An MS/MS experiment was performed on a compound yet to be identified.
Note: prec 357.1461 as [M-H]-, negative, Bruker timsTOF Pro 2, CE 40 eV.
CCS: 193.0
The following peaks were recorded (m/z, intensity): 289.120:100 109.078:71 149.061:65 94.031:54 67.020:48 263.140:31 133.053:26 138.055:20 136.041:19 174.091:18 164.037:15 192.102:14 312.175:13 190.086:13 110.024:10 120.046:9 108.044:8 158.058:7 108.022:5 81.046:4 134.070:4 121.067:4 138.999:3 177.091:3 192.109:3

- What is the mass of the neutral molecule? 358.1529
- What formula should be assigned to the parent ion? C19H21N2O5-
- Which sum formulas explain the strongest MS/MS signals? 289.120 C15H17N2O4-; 263.140 C14H19N2O3-; 149.061 C9H9O2-; 138.055 C7H8NO2-; 133.053 C8H7NO-; 109.078 C6H9N2-; 94.031 C5H4NO-; 67.020 C4H3O-
- Candidate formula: C19H22N2O5
- How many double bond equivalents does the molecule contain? 10
- Substructures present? amide, benzene ring, furan
- Proposed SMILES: CC(NC(=O)c1ccoc1)C(=O)NC(C)c1ccc2c(c1)OCCCO2
